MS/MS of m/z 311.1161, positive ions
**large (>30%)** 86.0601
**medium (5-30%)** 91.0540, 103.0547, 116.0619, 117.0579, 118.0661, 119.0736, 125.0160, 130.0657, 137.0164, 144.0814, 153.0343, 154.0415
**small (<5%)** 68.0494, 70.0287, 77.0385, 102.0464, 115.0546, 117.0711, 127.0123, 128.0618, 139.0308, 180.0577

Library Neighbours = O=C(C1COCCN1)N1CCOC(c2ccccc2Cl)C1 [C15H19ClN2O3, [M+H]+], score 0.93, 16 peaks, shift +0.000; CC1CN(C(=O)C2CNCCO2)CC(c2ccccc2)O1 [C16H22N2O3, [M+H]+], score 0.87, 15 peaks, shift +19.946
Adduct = [M+H]+
Candidate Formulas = C15H19ClN2O3 (+1.3 ppm), C11H20FN2O5P (-1.8 ppm), C11H12F2N8O (-4.5 ppm), C9H20ClN6O2P (+4.6 ppm), C8H16ClFN8O2 (+6.3 ppm); 46 CHNOPSFCl formulas within 10 ppm
Formula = C15H19ClN2O3
Groups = amide; secondary amine; benzene ring; morpholine; aryl chloride
Smiles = O=C(C1CNCCO1)N1CCOC(c2ccccc2Cl)C1
Name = 2-(2-chlorophenyl)-4-(morpholine-2-carbonyl)morpholine
Instrument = Bruker timsTOF Pro 2
Collision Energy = 60 eV
Ccs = 172.8
